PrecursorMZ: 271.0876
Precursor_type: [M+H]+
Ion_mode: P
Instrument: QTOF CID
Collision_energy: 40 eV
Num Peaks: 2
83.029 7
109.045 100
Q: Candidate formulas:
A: C15H11FN2O2 (-0.5 ppm), C12H15ClF4 (+1.8 ppm), C9H17Cl2FN4 (-4.1 ppm), C13H10F4N2 (+8.6 ppm), C9H13F3N2O4 (-9.0 ppm); 31 CHNOPSFCl formulas within 10 ppm
Q: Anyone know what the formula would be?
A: C15H11FN2O2
Q: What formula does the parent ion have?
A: C15H12FN2O2+
Q: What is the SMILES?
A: Fc1ccc(COc2ccccc2-c2nnco2)cc1
